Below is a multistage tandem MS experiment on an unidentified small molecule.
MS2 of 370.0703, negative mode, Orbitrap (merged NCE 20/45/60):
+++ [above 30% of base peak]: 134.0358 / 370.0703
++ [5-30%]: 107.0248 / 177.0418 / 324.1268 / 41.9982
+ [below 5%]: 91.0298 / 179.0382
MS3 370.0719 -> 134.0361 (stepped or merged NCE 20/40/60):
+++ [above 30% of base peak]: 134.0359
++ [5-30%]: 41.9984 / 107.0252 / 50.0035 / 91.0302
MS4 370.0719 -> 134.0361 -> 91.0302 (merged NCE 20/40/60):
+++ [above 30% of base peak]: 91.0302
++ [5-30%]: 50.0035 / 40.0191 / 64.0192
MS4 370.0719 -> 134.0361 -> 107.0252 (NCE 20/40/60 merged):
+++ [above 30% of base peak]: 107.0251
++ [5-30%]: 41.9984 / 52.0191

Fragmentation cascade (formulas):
C17H13ClN5O3- -(C11H9ClN2O2)-> C6H4N3O- -(CHNO)-> C5H3N2-
C17H13ClN5O3- -(C11H9ClN2O2)-> C6H4N3O- -(CHN)-> C5H3N2O-
Which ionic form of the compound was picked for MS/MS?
[M-H]-
What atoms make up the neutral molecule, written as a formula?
C17H14ClN5O3
Structure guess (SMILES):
O=C(NC1CCN(c2cccc(Cl)c2)C1=O)c1ccc2[nH]c(=O)[nH]c2n1
